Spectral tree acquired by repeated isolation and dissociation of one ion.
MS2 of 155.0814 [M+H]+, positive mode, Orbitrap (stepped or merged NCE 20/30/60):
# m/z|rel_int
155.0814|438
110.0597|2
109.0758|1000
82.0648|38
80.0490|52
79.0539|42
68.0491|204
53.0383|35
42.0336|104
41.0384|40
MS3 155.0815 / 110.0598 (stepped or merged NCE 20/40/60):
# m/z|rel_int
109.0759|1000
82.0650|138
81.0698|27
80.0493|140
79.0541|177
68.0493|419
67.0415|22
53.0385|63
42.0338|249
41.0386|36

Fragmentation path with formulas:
C7H11N2O2+, minus CH3NO gives C6H8NO+
{"formula": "C7H10N2O2", "smiles": "Cc1cc(C)n(CC(=O)O)n1"}
